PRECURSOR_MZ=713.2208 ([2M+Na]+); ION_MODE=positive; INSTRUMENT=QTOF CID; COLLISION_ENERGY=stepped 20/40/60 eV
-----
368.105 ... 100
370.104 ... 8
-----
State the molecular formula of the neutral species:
C17H19N3O3S
